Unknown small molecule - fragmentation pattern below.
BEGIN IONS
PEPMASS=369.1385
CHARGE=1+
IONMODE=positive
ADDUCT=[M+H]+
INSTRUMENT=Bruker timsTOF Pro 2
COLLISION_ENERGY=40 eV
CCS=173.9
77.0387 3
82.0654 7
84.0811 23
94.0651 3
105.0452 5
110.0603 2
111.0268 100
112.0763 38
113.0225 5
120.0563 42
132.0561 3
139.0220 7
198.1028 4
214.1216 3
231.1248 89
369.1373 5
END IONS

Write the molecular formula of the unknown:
C19H20N4O2S
Proposed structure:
Cc1sccc1CC(=O)N1CCC(c2nc(-c3ccccn3)no2)CC1
